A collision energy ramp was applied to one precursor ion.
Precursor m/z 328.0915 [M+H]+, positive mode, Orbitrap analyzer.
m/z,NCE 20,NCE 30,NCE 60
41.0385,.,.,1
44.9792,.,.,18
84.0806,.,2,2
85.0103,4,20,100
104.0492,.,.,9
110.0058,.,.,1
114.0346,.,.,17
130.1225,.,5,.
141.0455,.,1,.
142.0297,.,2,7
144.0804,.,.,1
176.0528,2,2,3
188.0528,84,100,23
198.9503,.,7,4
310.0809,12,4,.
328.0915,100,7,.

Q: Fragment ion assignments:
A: 310.0809 C17H13FN3S+; 188.0528 C11H10NS+
Q: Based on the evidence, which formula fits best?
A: C17H14FN3OS
Q: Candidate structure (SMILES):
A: O=C(NCCc1csc(-c2ccccc2)n1)c1ccc(F)cn1
